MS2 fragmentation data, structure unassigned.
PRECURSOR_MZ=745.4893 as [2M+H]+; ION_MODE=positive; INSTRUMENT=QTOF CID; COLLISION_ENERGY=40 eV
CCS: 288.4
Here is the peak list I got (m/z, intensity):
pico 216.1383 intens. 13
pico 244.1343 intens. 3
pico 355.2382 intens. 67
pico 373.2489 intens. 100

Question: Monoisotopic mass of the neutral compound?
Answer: 372.2413
Question: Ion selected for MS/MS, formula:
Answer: C44H65N4O6+
Question: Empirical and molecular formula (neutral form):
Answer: C22H32N2O3
Question: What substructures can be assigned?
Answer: amide; alcohol; benzene ring; piperidine
Question: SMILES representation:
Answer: CCC1(C(=O)NCC2CCCCC2O)CCN(C(=O)c2ccccc2)CC1
Question: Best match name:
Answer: 1-benzoyl-4-ethyl-N-[(2-hydroxycyclohexyl)methyl]piperidine-4-carboxamide
